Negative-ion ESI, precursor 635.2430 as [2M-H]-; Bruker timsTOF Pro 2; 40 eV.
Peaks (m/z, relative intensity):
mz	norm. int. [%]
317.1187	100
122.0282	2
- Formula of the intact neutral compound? C13H22N2O5S
- What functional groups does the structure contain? carboxylic acid, amide, sulfonamide, piperidine
- Structure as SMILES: CCN(C1CCN(C(=O)C2CC2C(=O)O)CC1)S(C)(=O)=O
